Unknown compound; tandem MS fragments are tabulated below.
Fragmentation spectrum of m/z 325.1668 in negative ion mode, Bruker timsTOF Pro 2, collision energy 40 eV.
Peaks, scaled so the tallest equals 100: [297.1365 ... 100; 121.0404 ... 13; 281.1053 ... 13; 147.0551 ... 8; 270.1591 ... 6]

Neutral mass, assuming [M-H]-: 325.1668 + 1.0073 = 326.1741 Da.
31 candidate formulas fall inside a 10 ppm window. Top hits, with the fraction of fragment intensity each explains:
C18H22N4O2 -0.6 ppm, 100%
C15H23FN4O3 -4.1 ppm, 100%
C11H19FN10O +4.1 ppm, 100%
C16H27N2O3P -5.7 ppm, 100%
Fragment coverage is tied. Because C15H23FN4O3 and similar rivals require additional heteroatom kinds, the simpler C18H22N4O2 is chosen (-0.6 ppm; RDBE 10).
My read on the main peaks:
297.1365 C16H17N4O2-, loss of ethylene (C2H4)
281.1053 C15H13N4O2-, loss of C3H8
147.0551 C8H7N2O-, loss of C10H14N2O
121.0404 C6H5N2O-, loss of C12H16N2O
Substructures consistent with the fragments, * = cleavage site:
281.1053 *C(*)c1nc(CNC(=O)c2ccc(N(C)C)cc2)cc(=O)[nH]1
147.0551 *c1cc(=O)[nH]c(C2CCC2)n1
Correct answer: CN(C)c1ccc(C(=O)NCc2cc(=O)[nH]c(C3CCC3)n2)cc1 with formula C18H22N4O2
